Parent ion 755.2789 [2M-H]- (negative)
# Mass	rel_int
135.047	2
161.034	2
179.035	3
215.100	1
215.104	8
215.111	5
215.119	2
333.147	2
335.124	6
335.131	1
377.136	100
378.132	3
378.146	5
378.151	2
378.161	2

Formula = C18H22N2O7
Name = 2-[N-({4-[2-(1,3-dioxaindan-5-yl)acetyl]morpholin-2-yl}methyl)acetamido]acetic acid
Smiles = CC(=O)N(CC(=O)O)CC1CN(C(=O)Cc2ccc3c(c2)OCO3)CCO1
Instrument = Bruker timsTOF Pro 2
Collision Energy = 40 eV
Ccs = 257.9
